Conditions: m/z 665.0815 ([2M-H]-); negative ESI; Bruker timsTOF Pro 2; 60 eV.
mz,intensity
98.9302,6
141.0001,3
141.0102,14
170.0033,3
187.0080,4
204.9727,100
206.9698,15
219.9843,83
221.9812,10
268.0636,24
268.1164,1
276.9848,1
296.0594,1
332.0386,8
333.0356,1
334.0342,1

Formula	C13H16ClNO5S
Fragments	268.0636 C12H14NO4S-; 219.9843 C7H7ClNO3S-; 204.9727 C7H6ClO3S-
Smiles	C=C(C)CC(NS(=O)(=O)c1ccc(OC)cc1Cl)C(=O)O
Name	2-(2-chloro-4-methoxybenzenesulfonamido)-4-methylpent-4-enoic acid
